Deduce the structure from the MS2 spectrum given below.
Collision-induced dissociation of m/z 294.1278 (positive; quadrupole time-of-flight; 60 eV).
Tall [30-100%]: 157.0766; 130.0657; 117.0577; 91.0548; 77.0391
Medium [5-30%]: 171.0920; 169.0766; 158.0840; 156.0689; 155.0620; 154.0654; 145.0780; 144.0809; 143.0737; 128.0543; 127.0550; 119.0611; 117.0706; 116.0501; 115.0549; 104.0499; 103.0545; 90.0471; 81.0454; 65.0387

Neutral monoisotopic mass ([M+H]+): 294.1278 - 1.0073 = 293.1205 Da
Elemental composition C14H19N3O2S (+2.5 ppm, RDBE 7), picked from 27 formulas within 10 ppm.
Assign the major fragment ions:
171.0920 C11H11N2+, loss of C3H9NO2S
169.0766 C11H9N2+, loss of C3H11NO2S
158.0840 C10H10N2+, loss of C4H10NO2S
157.0766 C10H9N2+, loss of C4H11NO2S
156.0689 C10H8N2+, loss of C4H12NO2S
155.0620 C10H7N2+, loss of C4H13NO2S
154.0654 C11H8N+, loss of C3H12N2O2S
81.0454 C4H5N2+, loss of C10H15NO2S
77.0391 C6H5+, loss of C8H15N3O2S; phenyl
Fragment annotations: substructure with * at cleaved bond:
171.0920 *CCc1ccn(-c2ccccc2)n1
169.0766 *CCc1ccn(-c2ccccc2)n1
158.0840 *Cc1ccn(-c2ccccc2)n1
157.0766 *Cc1ccn(-c2ccccc2)n1
Verdict: CCCS(=O)(=O)NCCc1ccn(-c2ccccc2)n1 (formula C14H19N3O2S).
